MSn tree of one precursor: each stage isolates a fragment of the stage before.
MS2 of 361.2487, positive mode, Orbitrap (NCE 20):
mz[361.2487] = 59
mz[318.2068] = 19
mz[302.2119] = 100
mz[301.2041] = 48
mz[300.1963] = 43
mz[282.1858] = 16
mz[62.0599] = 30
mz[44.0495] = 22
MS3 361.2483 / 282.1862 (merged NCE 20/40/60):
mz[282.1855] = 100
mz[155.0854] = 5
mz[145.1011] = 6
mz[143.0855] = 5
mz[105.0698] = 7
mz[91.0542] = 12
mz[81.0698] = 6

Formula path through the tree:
C21H33N2O3+, minus C2H9NO2 gives C19H24NO+
{"adduct": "[M+H]+", "formula": "C21H32N2O3", "class": "Androstane steroids", "smiles": "CC12CCC(=NOCCN)CC1C(=O)CC1C3CCC(=O)C3(C)CCC12", "name": "Istaroxime"}
